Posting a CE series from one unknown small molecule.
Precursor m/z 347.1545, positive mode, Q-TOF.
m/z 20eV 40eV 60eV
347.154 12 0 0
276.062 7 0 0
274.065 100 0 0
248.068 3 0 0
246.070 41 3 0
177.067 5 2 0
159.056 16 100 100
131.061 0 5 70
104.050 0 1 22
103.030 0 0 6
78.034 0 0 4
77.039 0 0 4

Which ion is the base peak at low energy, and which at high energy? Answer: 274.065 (C13H12N3O2S+) and 159.056 (C9H7N2O+), respectively.
Which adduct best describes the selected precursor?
[M+H]+
Annotated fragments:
274.065 C13H12N3O2S+; 246.070 C12H12N3OS+; 159.056 C9H7N2O+; 131.061 C8H7N2+
So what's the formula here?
C17H22N4O2S
Please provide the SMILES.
CCC(C)NC(=O)C1CSCN1C(=O)c1cn2c(C)cccc2n1
